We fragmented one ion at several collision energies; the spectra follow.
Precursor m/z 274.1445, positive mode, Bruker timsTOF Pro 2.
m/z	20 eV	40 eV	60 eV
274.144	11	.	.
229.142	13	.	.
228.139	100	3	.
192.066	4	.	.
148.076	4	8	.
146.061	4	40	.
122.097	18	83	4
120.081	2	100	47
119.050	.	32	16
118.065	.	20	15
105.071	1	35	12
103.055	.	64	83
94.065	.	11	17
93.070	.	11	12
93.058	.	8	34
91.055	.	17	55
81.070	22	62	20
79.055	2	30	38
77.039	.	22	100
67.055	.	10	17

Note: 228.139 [C15H18NO+] is the top peak at low CE, replaced by 77.039 [C6H5+] once the energy is high.
How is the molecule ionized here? [M+H]+. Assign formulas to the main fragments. 228.139 C15H18NO+, 146.061 C9H8NO+, 122.097 C8H12N+, 120.081 C8H10N+, 119.050 C8H7O+, 118.065 C8H8N+, 105.071 C8H9+, 103.055 C8H7+. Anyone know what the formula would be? C16H19NO3. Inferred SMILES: CC(C(=O)O)c1cccc(NC(=O)CC2C=CCC2)c1.
